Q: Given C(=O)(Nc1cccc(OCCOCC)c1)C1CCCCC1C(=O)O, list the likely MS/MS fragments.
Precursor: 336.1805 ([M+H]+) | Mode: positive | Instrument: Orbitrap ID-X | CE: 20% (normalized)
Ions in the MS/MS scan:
tall: 182.118 [C10H16NO2+] / 318.170 [C18H24NO4+]. medium: 155.070 [C8H11O3+] / 110.060 [C6H8NO+] / 73.065 [C4H9O+]. short: 136.076 [C8H10NO+] / 290.175 [C17H24NO3+].
